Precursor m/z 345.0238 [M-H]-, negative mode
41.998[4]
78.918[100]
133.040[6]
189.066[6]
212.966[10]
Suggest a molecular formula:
C16H15BrN2O2
Label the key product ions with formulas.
212.966 C7H6BrN2O-; 189.066 C10H9N2O2-; 133.040 C7H5N2O-; 78.918 Br-; 41.998 CNO-
Connectivity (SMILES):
O=C(CCc1ccccc1)NNC(=O)c1ccccc1Br
Compound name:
2-bromo-N'-(3-phenylpropanoyl)benzohydrazide
Which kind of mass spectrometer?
Orbitrap ID-X
Collision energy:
NCE 30%
